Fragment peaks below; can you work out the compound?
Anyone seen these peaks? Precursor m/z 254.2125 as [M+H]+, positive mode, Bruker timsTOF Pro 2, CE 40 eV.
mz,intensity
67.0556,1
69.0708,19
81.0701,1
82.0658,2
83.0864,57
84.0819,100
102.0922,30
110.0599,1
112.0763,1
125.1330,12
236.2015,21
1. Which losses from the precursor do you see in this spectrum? H2O (water) to 236.2015
2. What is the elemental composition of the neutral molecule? C15H27NO2
3. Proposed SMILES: CC1CC(C(=O)N2CCCC(O)C2)CC(C)(C)C1
